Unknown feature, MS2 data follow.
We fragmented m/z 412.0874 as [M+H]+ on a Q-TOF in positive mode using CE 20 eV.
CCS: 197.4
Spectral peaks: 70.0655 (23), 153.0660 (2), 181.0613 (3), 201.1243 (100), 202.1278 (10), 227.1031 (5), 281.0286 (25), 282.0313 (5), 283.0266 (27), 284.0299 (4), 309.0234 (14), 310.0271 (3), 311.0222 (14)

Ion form [M+H]+; neutral M computed as 412.0874 - 1.0073 = 411.0801.
Allowing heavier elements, C17H22BrN3O4 fits at +1.8 ppm (RDBE 8).
Key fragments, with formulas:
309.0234 C13H14BrN2O2+, loss of C4H9NO2
281.0286 C12H14BrN2O+, loss of C5H9NO3
227.1031 C10H15N2O4+, loss of C7H8BrN
201.1243 C9H17N2O3+, loss of C8H6BrNO
181.0613 C8H9N2O3+, loss of C9H14BrNO
70.0655 C4H8N+, loss of C13H15BrN2O4; pyrrolinium (proline/pyrrolidine immonium)
Note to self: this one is CCOC(=O)CNC(=O)C1CCCN1C(=O)NCc1cccc(Br)c1, C17H22BrN3O4.
